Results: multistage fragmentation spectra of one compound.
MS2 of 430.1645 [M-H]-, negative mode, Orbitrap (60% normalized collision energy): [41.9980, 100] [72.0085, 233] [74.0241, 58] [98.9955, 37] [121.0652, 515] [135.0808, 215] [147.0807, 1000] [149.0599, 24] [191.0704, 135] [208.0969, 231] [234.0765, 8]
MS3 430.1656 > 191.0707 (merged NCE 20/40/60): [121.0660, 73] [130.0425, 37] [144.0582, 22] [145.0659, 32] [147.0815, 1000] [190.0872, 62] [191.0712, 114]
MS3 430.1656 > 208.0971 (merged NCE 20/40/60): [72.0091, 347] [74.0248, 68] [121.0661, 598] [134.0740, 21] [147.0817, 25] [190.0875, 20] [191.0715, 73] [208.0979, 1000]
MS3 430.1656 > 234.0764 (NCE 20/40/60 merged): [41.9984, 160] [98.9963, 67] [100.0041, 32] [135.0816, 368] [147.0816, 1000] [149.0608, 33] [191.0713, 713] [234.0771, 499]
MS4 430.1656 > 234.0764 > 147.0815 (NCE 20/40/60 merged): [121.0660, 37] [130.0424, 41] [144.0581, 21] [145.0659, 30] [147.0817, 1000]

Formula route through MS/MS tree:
C26H24NO5- -(C15H13NO2)-> C11H11O3-
C26H24NO5- -(C15H10O2)-> C11H14NO3-
C26H24NO5- -(C14H12O)-> C12H12NO4- -(C2HNO3)-> C10H11O-
1. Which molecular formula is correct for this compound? C26H25NO5
2. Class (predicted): Organic acids and derivatives / Carboxylic acids and derivatives
3. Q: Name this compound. Fmoc-D-2,6-Dimethyltyrosine
4. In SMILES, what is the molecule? Cc1cc(O)cc(C)c1CC(NC(=O)OCC1c2ccccc2-c2ccccc21)C(=O)O
